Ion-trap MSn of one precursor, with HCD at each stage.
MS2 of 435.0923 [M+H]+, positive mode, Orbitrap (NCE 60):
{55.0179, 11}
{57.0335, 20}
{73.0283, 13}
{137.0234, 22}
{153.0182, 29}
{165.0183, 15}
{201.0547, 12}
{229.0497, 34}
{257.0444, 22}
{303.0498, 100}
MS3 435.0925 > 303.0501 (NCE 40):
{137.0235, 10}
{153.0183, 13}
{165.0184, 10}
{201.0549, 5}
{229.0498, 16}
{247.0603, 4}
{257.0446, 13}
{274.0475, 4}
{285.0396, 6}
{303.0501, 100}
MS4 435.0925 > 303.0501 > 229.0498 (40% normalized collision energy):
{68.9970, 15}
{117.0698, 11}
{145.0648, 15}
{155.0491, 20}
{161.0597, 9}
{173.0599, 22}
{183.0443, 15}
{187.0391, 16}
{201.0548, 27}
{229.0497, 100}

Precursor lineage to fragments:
C20H19O11+ -(C5H8O4)-> C15H11O7+
Q: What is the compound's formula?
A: C20H18O11
Q: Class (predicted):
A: Phenylpropanoids and polyketides > Flavonoids > Flavonoid glycosides
Q: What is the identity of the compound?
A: Avicularin
Q: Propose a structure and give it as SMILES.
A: O=c1c(OC2OC(CO)C(O)C2O)c(-c2ccc(O)c(O)c2)oc2cc(O)cc(O)c12
Q: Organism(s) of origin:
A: Psidium guajava, Polygonum aviculare, Malus pumila and others
